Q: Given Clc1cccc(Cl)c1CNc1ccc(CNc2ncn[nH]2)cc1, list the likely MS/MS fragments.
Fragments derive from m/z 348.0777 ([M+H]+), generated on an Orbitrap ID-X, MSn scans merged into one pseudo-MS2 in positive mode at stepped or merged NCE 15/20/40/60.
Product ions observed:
72.984 ... 7
89.038 ... 23
99.000 ... 9
123.000 ... 16
124.007 ... 7
132.961 ... 3
158.976 ... 100
264.034 ... 71
